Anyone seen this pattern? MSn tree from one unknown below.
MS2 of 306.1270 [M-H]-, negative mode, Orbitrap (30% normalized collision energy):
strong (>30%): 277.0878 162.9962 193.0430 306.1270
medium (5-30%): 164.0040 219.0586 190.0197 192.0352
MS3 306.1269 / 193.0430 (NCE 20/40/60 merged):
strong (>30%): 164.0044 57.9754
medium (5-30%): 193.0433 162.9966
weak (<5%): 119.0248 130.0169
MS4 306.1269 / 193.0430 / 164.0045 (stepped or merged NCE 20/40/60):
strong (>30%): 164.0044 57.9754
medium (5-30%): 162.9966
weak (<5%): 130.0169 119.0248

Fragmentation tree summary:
C15H20N3O2S-, minus C6H11NO gives C9H9N2OS-, minus C2H5 gives C7H4N2OS-
- Assigned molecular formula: C15H21N3O2S
- Compound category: Benzimidazoles
- Connectivity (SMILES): c1c(OCC)ccc2nc(SCCN3CCOCC3)[nH]c12
- Chemical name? Fabomotizole
